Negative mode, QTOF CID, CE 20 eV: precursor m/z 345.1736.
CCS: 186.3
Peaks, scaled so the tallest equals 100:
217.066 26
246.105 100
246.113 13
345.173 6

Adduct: [M-H]-
Formula: C18H23FN4O2
Fragments: 246.105 C13H13FN3O-
Smiles: CCN(CC(=O)NC(C)(C)C)C(=O)c1ccc(-n2cccn2)c(F)c1
